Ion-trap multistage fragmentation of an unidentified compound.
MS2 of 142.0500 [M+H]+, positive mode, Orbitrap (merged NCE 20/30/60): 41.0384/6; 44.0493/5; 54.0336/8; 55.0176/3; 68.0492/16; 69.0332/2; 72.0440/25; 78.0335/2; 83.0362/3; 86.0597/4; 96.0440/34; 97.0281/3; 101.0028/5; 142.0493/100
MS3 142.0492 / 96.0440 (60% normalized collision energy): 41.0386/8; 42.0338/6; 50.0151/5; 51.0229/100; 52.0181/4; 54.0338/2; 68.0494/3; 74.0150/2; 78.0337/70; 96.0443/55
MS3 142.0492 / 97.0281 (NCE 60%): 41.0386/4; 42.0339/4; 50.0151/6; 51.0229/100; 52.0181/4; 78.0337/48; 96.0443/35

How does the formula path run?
C6H8NO3+, minus CH2O2 gives C5H6NO+
C6H8NO3+, minus CH3NO gives C5H5O2+
Formula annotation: C6H7NO3
In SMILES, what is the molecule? O=C(O)CCc1cnco1
